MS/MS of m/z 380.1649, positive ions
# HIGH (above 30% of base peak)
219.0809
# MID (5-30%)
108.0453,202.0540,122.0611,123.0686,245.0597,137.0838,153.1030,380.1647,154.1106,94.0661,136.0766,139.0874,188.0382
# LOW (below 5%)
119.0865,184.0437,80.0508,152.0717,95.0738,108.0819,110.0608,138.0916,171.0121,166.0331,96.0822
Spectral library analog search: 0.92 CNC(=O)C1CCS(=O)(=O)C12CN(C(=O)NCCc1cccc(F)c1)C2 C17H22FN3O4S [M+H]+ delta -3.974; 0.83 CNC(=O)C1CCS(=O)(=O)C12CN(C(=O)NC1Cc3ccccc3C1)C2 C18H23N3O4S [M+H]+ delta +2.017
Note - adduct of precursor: [M+H]+
Possible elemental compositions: C13H20F3N7O3 (-0.9 ppm), C18H25N3O4S (+2.8 ppm), C12H26N7O3PS (+5.5 ppm), C15H27Cl2N5O2 (+9.1 ppm), C14H27ClN5O3P (+9.5 ppm); 84 CHNOPSFCl formulas within 10 ppm
Identify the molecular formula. C18H25N3O4S
What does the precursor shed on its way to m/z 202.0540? C10H14N2O
Index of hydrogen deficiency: 8
Which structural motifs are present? amide, sulfone, urea, benzene ring
Structure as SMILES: CNC(=O)C1CCS(=O)(=O)C12CN(C(=O)NCCc1cccc(C)c1)C2
Instrument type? Bruker timsTOF Pro 2
Which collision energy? stepped 20/40/60 eV
Collision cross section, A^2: 187.6
